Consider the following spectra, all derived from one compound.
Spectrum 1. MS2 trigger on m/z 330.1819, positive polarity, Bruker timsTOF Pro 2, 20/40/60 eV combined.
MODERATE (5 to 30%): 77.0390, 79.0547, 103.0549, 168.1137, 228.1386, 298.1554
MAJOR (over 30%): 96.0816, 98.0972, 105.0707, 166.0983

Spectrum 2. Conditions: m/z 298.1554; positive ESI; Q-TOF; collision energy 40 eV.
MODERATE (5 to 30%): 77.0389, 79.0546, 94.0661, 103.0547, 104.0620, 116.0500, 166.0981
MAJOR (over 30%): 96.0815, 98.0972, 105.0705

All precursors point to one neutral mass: 329.1746 from 330.1819 as [M+H]+; 329.1743 from 298.1554 as [M+H-CH3OH]+.
Question: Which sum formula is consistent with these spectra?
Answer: C18H23N3O3
Question: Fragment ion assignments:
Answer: from the [M+H-CH3OH]+ precursor, 166.0981 C8H12N3O+; 105.0705 C8H9+; 98.0972 C6H12N+; 96.0815 C6H10N+; 79.0546 C6H7+
Question: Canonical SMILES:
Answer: COCc1cccc(CC(=O)N2CCCCCC2c2ncon2)c1
